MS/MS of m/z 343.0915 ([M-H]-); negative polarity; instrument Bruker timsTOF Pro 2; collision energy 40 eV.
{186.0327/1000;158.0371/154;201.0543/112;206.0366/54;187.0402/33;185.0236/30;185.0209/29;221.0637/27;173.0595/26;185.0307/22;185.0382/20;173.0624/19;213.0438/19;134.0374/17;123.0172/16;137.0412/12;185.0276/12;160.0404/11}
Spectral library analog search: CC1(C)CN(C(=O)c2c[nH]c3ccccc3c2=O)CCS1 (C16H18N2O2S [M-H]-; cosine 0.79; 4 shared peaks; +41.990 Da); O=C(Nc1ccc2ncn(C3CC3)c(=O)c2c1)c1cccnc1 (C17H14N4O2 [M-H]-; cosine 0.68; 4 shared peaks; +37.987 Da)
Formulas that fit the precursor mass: C15H15F3N2O4 (+1.1 ppm), C11H20ClF2N4O2P (+2.1 ppm), C18H14F2N2O3 (+4.4 ppm); 93 CHNOPSFCl formulas within 10 ppm
Molecular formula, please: C15H15F3N2O4
Major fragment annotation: 158.0371 C10H6O2-
Which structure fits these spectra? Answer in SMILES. C(Cc1cccc(OC)c1F)C(=O)Nc1c(OC(F)F)noc1C
Identify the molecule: N-[3-(difluoromethoxy)-5-methyl-1,2-oxazol-4-yl]-3-(2-fluoro-3-methoxyphenyl)propanamide
